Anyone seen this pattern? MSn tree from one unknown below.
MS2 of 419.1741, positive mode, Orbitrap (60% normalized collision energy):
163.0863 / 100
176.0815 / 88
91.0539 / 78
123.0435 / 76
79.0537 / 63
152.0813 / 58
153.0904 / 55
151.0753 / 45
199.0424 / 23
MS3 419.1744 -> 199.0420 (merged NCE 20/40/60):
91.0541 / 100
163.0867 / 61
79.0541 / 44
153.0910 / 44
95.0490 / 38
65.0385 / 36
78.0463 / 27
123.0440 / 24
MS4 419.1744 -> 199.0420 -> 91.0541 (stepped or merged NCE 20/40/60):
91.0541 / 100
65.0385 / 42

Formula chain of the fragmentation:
C20H27N4O4S+ -(C11H16N4O)-> C9H11O3S+ -(C2H4O3S)-> C7H7+
{"adduct": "[M+H]+", "formula": "C20H26N4O4S", "name": "2-[5-(4-ethoxy-3-methylbenzenesulfonyl)-octahydropyrrolo[3,4-c]pyrrol-2-yl]-4-methoxypyrimidine", "smiles": "CCOc1ccc(S(=O)(=O)N2CC3CN(c4nccc(OC)n4)CC3C2)cc1C"}
